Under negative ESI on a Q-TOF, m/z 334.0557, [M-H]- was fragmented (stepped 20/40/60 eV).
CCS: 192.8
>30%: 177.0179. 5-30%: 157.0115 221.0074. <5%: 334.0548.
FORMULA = C16H14FNO4S
GROUPS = carboxylic acid, amide, benzene ring, morpholine, thiophene, aryl fluoride
NAME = 4-[5-(2-fluorophenyl)thiophene-2-carbonyl]morpholine-3-carboxylic acid
SMILES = O=C(O)C1COCCN1C(=O)c1ccc(-c2ccccc2F)s1
